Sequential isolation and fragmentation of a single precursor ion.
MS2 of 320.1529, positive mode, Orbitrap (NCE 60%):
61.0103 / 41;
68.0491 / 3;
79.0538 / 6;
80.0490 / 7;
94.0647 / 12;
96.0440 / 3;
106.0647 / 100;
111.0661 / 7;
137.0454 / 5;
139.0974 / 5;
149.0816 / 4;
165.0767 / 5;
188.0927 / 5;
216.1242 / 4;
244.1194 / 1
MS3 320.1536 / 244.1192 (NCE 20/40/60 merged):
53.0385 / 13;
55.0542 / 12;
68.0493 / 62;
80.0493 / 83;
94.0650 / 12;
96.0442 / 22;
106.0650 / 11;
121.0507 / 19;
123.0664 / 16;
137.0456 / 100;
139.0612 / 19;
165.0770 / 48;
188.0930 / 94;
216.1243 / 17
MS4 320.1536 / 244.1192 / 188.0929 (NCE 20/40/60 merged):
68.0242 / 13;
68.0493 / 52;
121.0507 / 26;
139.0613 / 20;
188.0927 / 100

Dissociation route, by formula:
C15H22N5OS+, minus C3H8S gives C12H14N5O+, minus C3H4O gives C9H10N5+
adduct	[M+H]+
formula	C15H21N5OS
smiles	N(C(=O)C(CCSC)n1cccc1)c1n[nH]c(C2CCC2)n1
